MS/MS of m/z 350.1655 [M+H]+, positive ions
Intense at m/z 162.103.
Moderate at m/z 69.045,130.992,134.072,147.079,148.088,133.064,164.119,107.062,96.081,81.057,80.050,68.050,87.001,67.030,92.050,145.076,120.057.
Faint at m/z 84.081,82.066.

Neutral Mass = 349.1572
Formula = C16H23N5O2S
Smiles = CCc1cc(C2CC2)nc(NS(=O)(=O)c2cn(CC(C)C)cn2)n1
Instrument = Bruker timsTOF Pro 2
Collision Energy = 60 eV
Ccs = 187.4
